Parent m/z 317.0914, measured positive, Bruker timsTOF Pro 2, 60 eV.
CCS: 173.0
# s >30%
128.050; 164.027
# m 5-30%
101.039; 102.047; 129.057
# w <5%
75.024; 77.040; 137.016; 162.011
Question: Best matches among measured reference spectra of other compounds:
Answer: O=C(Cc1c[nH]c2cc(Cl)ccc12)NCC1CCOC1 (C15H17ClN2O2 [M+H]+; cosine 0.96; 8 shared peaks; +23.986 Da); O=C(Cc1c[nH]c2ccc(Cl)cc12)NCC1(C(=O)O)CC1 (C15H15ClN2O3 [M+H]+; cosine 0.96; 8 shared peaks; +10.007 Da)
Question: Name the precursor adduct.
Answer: [M+H]+
Question: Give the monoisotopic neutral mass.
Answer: 316.0839
Question: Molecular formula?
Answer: C14H13ClN6O
Question: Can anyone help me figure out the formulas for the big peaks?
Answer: 164.027 C9H7ClN+, 129.057 C9H7N+, 128.050 C9H6N+, 101.039 C8H5+
Question: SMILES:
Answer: O=C(Cc1c[nH]c2cc(Cl)ccc12)NC1(c2nnn[nH]2)CC1
Question: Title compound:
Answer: 2-(6-chloro-1H-indol-3-yl)-N-[1-(1H-1,2,3,4-tetrazol-5-yl)cyclopropyl]acetamide
